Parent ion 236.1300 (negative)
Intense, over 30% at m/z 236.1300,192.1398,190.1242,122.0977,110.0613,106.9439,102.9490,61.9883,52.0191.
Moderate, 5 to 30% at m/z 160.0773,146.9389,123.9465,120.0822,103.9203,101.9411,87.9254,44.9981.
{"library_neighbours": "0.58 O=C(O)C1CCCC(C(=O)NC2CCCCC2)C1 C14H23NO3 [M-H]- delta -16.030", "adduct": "[M-H]-", "neutral_mass": "237.1365", "formula": "C13H19NO3", "fragments": "192.1398 C12H18NO-, 190.1242 C12H16NO-, 122.0977 C8H12N-, 110.0613 C6H8NO-, 52.0191 C3H2N-", "smiles": "O=C(O)C1(C(=O)N2CC3CCCCC3C2)CC1", "instrument": "Orbitrap ID-X", "collision_energy": "30% (normalized)"}
